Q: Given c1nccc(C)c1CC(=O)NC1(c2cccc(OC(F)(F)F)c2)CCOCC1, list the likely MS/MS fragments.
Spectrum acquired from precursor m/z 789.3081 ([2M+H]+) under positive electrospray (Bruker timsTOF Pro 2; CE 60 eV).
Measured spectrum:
395.1581 = 1.00
151.0872 = 0.52
245.0787 = 0.17
215.0681 = 0.13
134.0599 = 0.05
175.0367 = 0.04
